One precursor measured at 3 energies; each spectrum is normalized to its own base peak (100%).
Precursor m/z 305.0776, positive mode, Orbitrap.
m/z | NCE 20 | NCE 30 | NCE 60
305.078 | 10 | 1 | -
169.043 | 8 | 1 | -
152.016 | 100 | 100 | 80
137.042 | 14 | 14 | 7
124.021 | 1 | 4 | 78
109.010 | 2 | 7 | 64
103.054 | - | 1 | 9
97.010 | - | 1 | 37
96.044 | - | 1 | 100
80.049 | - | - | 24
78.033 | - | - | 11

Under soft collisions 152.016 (C7H6NOS+) leads; under hard collisions 96.044 (C5H6NO+) leads.
{"adduct": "[M+H]+", "fragments": "152.016 C7H6NOS+; 137.042 C8H9S+; 124.021 C6H6NS+; 109.010 C6H5S+; 97.010 C5H5S+; 96.044 C5H6NO+; 80.049 C5H6N+; 78.033 C5H4N+", "formula": "C15H16N2OS2", "smiles": "CSc1ncccc1C(=O)NCC1(c2ccsc2)CC1"}
